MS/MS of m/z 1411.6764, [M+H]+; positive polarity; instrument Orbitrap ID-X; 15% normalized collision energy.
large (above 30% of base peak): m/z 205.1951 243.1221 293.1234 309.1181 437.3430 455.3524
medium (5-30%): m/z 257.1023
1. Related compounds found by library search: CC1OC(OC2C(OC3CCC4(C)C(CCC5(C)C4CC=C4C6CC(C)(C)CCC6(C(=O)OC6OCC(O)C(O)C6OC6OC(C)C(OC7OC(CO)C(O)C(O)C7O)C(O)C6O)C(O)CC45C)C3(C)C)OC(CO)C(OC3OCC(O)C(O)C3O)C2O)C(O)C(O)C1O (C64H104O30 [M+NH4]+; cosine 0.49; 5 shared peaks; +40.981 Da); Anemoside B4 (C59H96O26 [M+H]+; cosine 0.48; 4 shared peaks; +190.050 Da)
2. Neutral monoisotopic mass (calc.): 1410.6667
3. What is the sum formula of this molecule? C66H106O32
4. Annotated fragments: 309.1181 C12H21O9+, 293.1234 C12H21O8+, 257.1023 C12H17O6+
5. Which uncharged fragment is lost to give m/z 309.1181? C54H86O23
6. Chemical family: Terpene glycosides
7. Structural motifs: carboxylic acid; ester; alcohol; glycoside
8. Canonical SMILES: CC1OC(OC2C(C)OC(OC3C(OC(=O)C45CCC(C)(C)CC4C4=CCC6C7(C)CCC(OC8OC(C(=O)O)C(O)C(O)C8OC8OC(CO)C(O)C(OC9OC(C)C(O)C(O)C9O)C8O)C(C)(CO)C7CCC6(C)C4(C)CC5)OC(CO)C(O)C3O)C(O)C2O)C(O)C(O)C1O
